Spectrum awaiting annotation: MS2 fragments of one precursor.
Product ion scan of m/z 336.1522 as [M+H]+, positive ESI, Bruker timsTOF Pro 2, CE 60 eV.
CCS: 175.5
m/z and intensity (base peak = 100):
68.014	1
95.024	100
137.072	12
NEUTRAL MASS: 335.1445
PRECURSOR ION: C17H20F2N3O2+
FRAGMENTS: 95.024 C4H3N2O+
FORMULA: C17H19F2N3O2
RDBE: 9
GROUPS: amide; alcohol; benzene ring; pyrrolidine; imidazole; aryl fluoride
SMILES: CC(C)n1cnc(C(=O)N2CC(O)CC2c2ccc(F)c(F)c2)c1
